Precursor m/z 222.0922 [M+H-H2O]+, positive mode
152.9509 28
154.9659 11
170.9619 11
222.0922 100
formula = C12H14FNO3
precursor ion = C12H13FNO2+
instrument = Orbitrap ID-X
collision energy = NCE 20%
